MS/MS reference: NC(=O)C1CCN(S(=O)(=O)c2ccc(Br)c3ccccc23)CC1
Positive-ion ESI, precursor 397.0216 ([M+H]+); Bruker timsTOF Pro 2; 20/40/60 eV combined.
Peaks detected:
pic 126.047 / 632
pic 204.965 / 999
pic 352.000 / 437
pic 379.995 / 366
CCS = 175.3
